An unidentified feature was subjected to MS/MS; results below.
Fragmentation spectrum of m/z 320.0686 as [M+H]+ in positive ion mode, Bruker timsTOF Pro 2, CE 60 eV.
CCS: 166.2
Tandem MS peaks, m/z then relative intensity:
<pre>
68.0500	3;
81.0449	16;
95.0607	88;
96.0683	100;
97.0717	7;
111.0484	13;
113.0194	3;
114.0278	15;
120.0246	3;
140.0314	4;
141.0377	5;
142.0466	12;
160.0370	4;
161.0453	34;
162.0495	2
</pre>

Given [M+H]+, one obtains M = 320.0686 - 1.0073 = 319.0613 Da.
Elemental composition C12H12F3N3O2S (+3.4 ppm, RDBE 7), picked from 75 formulas within 10 ppm.
MS2 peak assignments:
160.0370 C7H5F3N+, loss of C5H8N2O2S
142.0466 C7H6F2N+, loss of C5H7FN2O2S
96.0683 C5H8N2+, loss of C7H5F3NO2S
95.0607 C5H7N2+, loss of C7H6F3NO2S
81.0449 C4H5N2+, loss of C8H8F3NO2S
Match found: C12H12F3N3O2S / c1(NS(=O)(=O)c2c(C)n[nH]c2C)cccc(C(F)(F)F)c1
